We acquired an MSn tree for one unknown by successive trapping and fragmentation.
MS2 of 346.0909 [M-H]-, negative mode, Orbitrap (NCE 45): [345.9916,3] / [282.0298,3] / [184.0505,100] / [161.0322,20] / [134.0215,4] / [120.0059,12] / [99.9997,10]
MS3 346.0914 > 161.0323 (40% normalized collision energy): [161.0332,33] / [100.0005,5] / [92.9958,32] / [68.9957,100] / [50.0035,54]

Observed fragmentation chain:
C16H11F3N5O- -(C10H7N3O)-> C6H4F3N2-
Which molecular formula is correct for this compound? C16H12F3N5O
Connectivity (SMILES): C(=O)(Nc1cccc(-c2ccn[nH]2)c1)c1cc(C(F)(F)F)nc(C)n1
